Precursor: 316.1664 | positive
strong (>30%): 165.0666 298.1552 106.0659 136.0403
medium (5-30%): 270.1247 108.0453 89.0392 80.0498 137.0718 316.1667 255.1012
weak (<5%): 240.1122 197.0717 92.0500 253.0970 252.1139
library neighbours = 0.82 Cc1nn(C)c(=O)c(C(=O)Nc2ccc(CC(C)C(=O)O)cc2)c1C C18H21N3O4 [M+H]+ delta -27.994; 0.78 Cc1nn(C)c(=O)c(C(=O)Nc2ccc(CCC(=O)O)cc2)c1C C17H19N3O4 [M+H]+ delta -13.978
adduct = [M+H]+
formula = C17H21N3O3
fragments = 298.1552 C17H20N3O2+; 165.0666 C8H9N2O2+; 106.0659 C7H8N+
neutral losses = H2O (water) to 298.1552
smiles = c1(C(=O)Nc2ccc(COCC)cc2)c(C)c(C)nn(C)c1=O
instrument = Bruker timsTOF Pro 2
collision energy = stepped 20/40/60 eV
ccs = 180.5
